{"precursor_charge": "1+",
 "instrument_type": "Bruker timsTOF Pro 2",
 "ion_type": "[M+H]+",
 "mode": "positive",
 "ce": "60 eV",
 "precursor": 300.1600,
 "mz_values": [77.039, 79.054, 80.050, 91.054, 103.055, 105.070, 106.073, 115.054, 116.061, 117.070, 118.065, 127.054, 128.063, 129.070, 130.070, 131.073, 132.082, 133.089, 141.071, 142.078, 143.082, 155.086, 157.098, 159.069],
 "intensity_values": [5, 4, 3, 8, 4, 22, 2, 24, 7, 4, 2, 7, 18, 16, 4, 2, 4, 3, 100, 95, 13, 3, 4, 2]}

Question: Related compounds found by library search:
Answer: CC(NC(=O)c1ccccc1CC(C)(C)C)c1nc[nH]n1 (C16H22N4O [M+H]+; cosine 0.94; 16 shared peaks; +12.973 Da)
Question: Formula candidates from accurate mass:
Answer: C18H21NO3 (+1.9 ppm), C12H22N5O2P (+5.4 ppm), C11H26NO6P (+9.9 ppm); 25 CHNOPSFCl formulas within 10 ppm
Question: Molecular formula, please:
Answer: C18H21NO3
Question: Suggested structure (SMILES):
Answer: Cc1ccc(C23CC2CN(C(=O)C2CCC2C(=O)O)C3)cc1
Question: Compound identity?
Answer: rac-(1R,2S)-2-[1-(4-methylphenyl)-3-azabicyclo[3.1.0]hexane-3-carbonyl]cyclobutane-1-carboxylic acid
